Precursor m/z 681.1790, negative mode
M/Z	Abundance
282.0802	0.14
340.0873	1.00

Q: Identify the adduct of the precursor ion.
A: [2M-H]-
Q: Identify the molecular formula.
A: C15H19NO6S
Q: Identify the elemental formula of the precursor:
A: C30H37N2O12S2-
Q: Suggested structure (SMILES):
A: CN(CC1=CCCOC1)S(=O)(=O)c1ccc(OCC(=O)O)cc1
Q: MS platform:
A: Bruker timsTOF Pro 2
Q: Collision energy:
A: 20 eV
Q: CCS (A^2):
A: 259.2
